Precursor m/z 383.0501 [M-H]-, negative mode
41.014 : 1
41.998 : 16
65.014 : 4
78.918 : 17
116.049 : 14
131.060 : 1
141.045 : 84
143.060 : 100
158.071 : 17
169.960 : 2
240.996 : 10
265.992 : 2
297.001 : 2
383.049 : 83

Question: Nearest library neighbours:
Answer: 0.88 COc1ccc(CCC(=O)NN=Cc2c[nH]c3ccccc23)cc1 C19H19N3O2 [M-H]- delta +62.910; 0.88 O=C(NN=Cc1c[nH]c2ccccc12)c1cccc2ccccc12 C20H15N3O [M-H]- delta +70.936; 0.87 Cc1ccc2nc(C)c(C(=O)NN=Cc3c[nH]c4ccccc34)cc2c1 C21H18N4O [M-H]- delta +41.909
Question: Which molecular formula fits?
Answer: C18H17BrN4O
Question: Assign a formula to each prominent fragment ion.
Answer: 158.071 C9H8N3-; 143.060 C9H7N2-; 141.045 C9H5N2-
Question: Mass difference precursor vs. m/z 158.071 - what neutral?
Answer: C9H8BrNO
Question: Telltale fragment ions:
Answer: 78.918 = bromide, 41.998 = cyanate
Question: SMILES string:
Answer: c12ccccc1[nH]cc2C=NNC(=O)C(C)Nc1ccc(Br)cc1
Question: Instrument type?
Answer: Orbitrap ID-X
Question: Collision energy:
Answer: merged NCE 20/30/60
